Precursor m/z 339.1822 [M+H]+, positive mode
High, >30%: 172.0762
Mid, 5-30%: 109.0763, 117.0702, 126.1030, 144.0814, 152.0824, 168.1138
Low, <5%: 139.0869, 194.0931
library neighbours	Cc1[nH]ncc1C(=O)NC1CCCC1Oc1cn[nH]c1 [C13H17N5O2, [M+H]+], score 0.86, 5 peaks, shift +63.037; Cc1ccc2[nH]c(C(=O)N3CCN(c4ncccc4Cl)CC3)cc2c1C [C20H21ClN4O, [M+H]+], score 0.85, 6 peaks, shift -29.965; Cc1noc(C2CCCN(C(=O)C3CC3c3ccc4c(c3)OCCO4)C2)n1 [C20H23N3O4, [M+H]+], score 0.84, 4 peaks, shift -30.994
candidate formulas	C19H22N4O2 (+1.9 ppm), C16H26ClF3N2 (+3.7 ppm), C11H26N6O4S (+3.8 ppm), C16H26N4O2S (-8.1 ppm); 39 CHNOPSFCl formulas within 10 ppm
formula	C19H22N4O2
smiles	Cc1cc(C)c2cc(C(=O)N3CCCC(c4noc(C)n4)C3)[nH]c2c1
instrument	Bruker timsTOF Pro 2
collision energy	40 eV
ccs	185.1
